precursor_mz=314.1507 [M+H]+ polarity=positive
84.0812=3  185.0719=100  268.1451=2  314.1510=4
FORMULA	C17H19N3O3
PRECURSOR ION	C17H20N3O3+
FRAGMENTS	185.0719 C11H9N2O+
SMILES	Cc1cc(C(=O)N2CCCC2(C)C(=O)O)ccc1-n1cccn1
NAME	2-methyl-1-[3-methyl-4-(1H-pyrazol-1-yl)benzoyl]pyrrolidine-2-carboxylic acid
INSTRUMENT	Bruker timsTOF Pro 2
COLLISION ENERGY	20 eV
CCS	175.8
